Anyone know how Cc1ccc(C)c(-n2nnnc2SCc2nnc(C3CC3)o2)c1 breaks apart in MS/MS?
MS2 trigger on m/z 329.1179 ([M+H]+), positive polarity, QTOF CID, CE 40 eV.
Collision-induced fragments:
69.033 34
84.044 34
127.033 32
145.076 53
146.084 28
156.036 100
163.033 25
178.056 37
